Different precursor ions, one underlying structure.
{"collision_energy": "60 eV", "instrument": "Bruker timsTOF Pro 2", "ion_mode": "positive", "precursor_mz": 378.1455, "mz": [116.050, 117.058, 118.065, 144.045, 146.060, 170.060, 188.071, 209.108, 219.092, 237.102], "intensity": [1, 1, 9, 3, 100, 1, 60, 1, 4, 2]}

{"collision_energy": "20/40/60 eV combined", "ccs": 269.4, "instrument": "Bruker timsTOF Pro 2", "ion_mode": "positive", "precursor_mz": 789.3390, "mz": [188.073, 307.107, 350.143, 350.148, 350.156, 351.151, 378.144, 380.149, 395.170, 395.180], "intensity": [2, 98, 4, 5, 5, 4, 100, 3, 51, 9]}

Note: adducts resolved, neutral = 394.1648 from 378.1455 as [M+H-NH3]+; 394.1659 from 789.3390 as [2M+H]+.
Q: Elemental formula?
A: C21H22N4O4
Q: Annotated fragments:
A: from the [M+H-NH3]+ precursor, 219.092 C15H11N2+; 188.071 C11H10NO2+; 146.060 C9H8NO+; 118.065 C8H8N+
Q: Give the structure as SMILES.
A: CC(=O)N1CCc2cc(C(=O)Nc3cccc(C(=O)N(C)CC(N)=O)c3)ccc21
